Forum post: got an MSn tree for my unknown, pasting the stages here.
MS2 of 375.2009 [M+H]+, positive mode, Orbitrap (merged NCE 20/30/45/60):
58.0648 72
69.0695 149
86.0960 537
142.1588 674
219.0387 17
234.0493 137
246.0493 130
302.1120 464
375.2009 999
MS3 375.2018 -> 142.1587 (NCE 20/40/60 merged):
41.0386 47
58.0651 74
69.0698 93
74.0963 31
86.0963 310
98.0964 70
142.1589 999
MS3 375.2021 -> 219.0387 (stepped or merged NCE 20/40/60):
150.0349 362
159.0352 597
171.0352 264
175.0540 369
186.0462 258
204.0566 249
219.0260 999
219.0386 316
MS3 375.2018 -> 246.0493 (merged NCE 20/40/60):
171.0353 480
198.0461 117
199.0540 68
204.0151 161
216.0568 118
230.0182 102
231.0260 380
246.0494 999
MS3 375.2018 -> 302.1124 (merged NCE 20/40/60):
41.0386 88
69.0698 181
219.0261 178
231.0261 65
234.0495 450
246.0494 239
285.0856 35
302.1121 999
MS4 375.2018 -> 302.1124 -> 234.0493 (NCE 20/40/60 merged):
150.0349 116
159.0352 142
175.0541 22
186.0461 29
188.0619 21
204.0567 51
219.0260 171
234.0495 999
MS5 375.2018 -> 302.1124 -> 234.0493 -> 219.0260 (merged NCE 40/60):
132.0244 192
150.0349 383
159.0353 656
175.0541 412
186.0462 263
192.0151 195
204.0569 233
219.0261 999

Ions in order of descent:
C20H28FN4S+ -(C11H8FN3S)-> C9H20N+
C20H28FN4S+ -(C9H20N2)-> C11H8FN2S+
C20H28FN4S+ -(C8H19N)-> C12H9FN3S+
C20H28FN4S+ -(C4H11N)-> C16H17FN3S+ -(C5H8)-> C11H9FN3S+ -(CH3)-> C10H6FN3S+
Empirical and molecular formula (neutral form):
C20H27FN4S
Please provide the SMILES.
CCN(CC)CCCC(C)Nc1c(C#N)c(SC)nc2ccc(F)cc12
Chemical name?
4-))4-(Diethylamino)-1-methylbutyl(amino-6-fluoro-2-(methylsulfanyl)-3-quinolinecarbonitrile
